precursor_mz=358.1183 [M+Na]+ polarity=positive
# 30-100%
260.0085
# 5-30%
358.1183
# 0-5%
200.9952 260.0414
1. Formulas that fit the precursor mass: C9H24ClFN5O3P (+0.4 ppm), C18H22ClNO3 (+0.8 ppm), C19H17F4N (-1.9 ppm), C8H20ClF2N7O3 (+2.0 ppm), C13H25ClF3NOS (-2.0 ppm); 29 CHNOPSFCl formulas within 5 ppm
2. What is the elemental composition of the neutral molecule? C18H22ClNO3
3. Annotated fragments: 260.0085 C11H8ClNNaO3+
4. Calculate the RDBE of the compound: 8
5. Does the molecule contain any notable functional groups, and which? ester; benzene ring; pyridine; aryl chloride
6. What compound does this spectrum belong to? Cloquintocet-mexyl
7. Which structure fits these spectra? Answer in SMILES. CCCCCC(C)OC(=O)COc1ccc(Cl)c2cccnc12
8. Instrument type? Orbitrap ID-X, MSn scans merged into one pseudo-MS2
9. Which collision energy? stepped or merged NCE 20/30/40/60
